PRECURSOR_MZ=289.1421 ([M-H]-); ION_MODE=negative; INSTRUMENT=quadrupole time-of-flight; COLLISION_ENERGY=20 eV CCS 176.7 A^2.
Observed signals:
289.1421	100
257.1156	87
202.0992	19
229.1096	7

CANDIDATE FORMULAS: C13H18N6O2 (+0.9 ppm), C10H19FN6O3 (-3.1 ppm), C18H23FS (-3.7 ppm), C8H19ClN10 (+3.8 ppm), C12H22N2O6 (+5.5 ppm); 22 CHNOPSFCl formulas within 10 ppm
FORMULA: C13H18N6O2
FRAGMENTS: 257.1156 C12H13N6O-, 202.0992 C11H12N3O-
NEUTRAL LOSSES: CH4O (methanol) to 257.1156
SMILES: c1(C)cc(N2CC(OC)C(c3c[nH]nn3)C2)nc(OC)n1
